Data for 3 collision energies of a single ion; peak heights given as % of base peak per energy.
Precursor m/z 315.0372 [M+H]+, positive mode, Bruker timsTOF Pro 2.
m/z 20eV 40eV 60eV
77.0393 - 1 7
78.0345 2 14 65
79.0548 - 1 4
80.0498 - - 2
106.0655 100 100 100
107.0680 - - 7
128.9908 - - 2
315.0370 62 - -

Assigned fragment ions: 106.0655 C7H8N+
Write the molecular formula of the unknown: C13H12ClFN2O2S
Output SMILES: CC(NS(=O)(=O)c1cccc(Cl)c1F)c1ccccn1
